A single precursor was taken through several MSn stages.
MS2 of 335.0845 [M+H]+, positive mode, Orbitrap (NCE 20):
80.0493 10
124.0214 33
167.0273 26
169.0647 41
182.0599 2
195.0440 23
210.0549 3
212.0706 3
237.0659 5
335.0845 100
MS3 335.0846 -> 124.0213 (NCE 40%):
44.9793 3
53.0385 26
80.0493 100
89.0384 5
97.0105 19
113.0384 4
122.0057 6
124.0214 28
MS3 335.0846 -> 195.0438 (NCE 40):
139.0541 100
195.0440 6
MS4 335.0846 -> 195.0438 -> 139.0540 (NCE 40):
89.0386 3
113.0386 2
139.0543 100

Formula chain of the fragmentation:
C19H15N2O2S+ -(C13H9NO2)-> C6H6NS+
C19H15N2O2S+ -(C6H8N2S)-> C13H7O2+ -(C2O2)-> C11H7+
FORMULA	C19H14N2O2S
SMILES	Cc1ccsc1C=NNC(=O)c1cc2c(ccc3ccccc32)o1
